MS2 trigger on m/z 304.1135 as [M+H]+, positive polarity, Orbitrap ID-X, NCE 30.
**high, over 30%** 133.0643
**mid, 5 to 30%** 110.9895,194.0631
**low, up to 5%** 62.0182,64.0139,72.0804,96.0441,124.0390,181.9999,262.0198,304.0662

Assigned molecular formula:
C17H15F2NO2
What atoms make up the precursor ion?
C17H16F2NO2+
Assign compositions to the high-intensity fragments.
133.0643 C9H9O+
Name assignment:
N-(2,5-difluorophenyl)-3-(2,3-dihydro-1-benzofuran-5-yl)propanamide
Identify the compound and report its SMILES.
O=C(CCc1ccc2c(c1)CCO2)Nc1cc(F)ccc1F
